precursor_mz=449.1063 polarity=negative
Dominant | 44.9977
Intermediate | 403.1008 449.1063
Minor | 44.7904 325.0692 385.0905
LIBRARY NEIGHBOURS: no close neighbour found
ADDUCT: [M+HCOO]-
NEUTRAL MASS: 404.1094
CANDIDATE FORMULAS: C16H19ClF6N2O (-2.3 ppm), C13H17FN6O8 (-2.7 ppm), C21H21FO5S (-3.2 ppm); 97 CHNOPSFCl formulas within 5 ppm
FORMULA: C21H21FO5S
FRAGMENTS: 403.1008 C21H20FO5S-
CLASS: Organic oxygen compounds > Organooxygen compounds > Carbohydrates and carbohydrate conjugates
SMILES: OCC1OC(c2ccc(F)c(Cc3cc4ccccc4s3)c2)C(O)C(O)C1O
NAME: Ipragliflozin
INSTRUMENT: Orbitrap ID-X
COLLISION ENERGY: NCE 15%
